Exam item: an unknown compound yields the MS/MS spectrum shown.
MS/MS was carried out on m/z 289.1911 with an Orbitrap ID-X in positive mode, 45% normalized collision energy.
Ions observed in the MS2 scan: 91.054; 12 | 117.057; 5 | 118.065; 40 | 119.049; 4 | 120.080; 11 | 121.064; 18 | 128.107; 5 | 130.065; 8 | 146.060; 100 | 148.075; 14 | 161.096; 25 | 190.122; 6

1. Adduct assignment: [M+H]+
2. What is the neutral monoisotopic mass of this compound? 288.1838
3. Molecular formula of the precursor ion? C17H25N2O2+
4. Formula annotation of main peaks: 148.075 C9H10NO+; 146.060 C9H8NO+; 121.064 C8H9O+; 118.065 C8H8N+; 91.054 C7H7+
5. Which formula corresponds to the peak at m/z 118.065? C8H8N+
6. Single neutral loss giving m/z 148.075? C8H15NO
7. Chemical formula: C17H24N2O2
8. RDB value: 7
9. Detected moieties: amide, alcohol, pyridine, pyrrolidine
10. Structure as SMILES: CCCC1(CO)CCN(C(=O)c2cccnc2C2CC2)C1
